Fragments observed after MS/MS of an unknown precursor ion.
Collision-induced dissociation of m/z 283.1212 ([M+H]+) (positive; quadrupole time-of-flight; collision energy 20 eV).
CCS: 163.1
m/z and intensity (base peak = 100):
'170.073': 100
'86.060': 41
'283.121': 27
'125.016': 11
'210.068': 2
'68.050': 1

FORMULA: C14H19ClN2O2
SMILES: CCN(Cc1ccccc1Cl)C(=O)C1CC(O)CN1
NAME: N-[(2-chlorophenyl)methyl]-N-ethyl-4-hydroxypyrrolidine-2-carboxamide
